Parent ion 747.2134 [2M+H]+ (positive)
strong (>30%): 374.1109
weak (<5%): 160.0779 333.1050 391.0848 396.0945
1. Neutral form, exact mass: 373.1038
2. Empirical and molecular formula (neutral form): C19H14F3N3O2
3. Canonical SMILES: CC(=O)N1c2ccccc2CC1c1nc(C(F)(F)c2ccc(F)cc2)no1
4. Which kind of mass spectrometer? Bruker timsTOF Pro 2
5. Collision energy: 20 eV
6. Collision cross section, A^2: 256.7
